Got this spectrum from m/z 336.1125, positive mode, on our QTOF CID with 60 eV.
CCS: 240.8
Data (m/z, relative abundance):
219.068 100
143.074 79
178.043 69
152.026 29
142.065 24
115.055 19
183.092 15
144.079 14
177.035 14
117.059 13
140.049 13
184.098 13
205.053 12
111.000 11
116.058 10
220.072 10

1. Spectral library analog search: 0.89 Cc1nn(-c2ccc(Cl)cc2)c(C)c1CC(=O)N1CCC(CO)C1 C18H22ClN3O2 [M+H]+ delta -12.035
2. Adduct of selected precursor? [M+H]+
3. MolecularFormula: C16H18ClN3O3
4. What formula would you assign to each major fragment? 219.068 C12H12ClN2+, 205.053 C11H10ClN2+, 183.092 C12H11N2+
5. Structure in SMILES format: Cc1nn(-c2ccc(Cl)cc2)c(C)c1CC(=O)NC(C)C(=O)O
